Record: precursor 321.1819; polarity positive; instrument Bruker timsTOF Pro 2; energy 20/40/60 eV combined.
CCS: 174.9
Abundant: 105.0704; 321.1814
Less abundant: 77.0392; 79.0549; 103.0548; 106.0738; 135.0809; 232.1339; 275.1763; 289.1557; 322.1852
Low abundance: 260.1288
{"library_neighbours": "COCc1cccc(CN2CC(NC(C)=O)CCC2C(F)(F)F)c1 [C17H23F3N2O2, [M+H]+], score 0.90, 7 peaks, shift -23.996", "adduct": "[M+H]+", "formula": "C17H24N2O4", "precursor_ion": "C17H25N2O4+", "rdbe": "7", "smiles": "CNC(=O)C1CCC(C(=O)O)N(Cc2cccc(COC)c2)C1"}
